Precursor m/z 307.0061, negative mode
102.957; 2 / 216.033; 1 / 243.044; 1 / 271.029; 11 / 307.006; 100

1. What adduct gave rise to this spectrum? [M-H]-
2. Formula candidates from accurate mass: C12H9ClN4O2S (-0.3 ppm), C10H11ClFN2O4P (+1.5 ppm), C11H7F3O7 (-3.3 ppm), C7H4ClF3N8O (-4.8 ppm); 44 CHNOPSFCl formulas within 5 ppm
3. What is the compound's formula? C12H9ClN4O2S
4. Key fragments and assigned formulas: 271.029 C12H7N4O2S-
5. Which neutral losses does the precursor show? ClH (hydrogen chloride) to 271.029
6. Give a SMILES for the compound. O=S(=O)(Nc1cccn2ncnc12)c1ccccc1Cl
7. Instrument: Orbitrap ID-X
8. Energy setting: 20% (normalized)
